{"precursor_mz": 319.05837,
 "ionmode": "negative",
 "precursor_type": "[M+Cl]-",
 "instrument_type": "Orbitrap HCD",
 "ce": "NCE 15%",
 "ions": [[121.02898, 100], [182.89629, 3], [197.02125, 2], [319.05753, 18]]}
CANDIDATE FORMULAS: C8H17ClN4O5 (+0.8 ppm), C13H16O7 (-2.2 ppm), C14H17FO3S (+2.6 ppm), C10H16N6S2 (+4.2 ppm); 17 CHNOPSFCl formulas within 5 ppm
FORMULA: C13H16O7
CLASS: Organooxygen compounds / Carbohydrates and carbohydrate conjugates
SMILES: C1(O)C(O)C(CO)OC(Oc2ccc(C=O)cc2)C1O
NAME: Helicide
